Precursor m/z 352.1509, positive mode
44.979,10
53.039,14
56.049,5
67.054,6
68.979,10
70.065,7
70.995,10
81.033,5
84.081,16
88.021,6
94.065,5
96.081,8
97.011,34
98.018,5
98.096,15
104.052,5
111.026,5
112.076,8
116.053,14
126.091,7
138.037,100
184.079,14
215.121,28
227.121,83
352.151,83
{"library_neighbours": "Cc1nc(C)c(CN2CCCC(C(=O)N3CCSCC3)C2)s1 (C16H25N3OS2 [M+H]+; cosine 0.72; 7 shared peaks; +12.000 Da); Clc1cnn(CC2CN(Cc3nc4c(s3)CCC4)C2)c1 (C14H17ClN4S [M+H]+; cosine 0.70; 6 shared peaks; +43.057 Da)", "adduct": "[M+H]+", "candidate_formulas": "C17H25N3OS2 (-0.8 ppm), C11H24F3N3O4S (-1.0 ppm), C14H26NO7P (-3.0 ppm); 33 CHNOPSFCl formulas within 5 ppm", "formula": "C17H25N3OS2", "fragments": "227.121 C11H19N2OS+, 215.121 C10H19N2OS+, 138.037 C7H8NS+", "groups": "amide, tertiary amine, thioether, piperidine, thiazole", "smiles": "n1c(CN2CCCC(C(=O)N3CCSCC3)C2)sc2c1CCC2", "instrument": "Orbitrap ID-X, MSn scans merged into one pseudo-MS2", "collision_energy": "NCE 20/40/45/60 merged"}
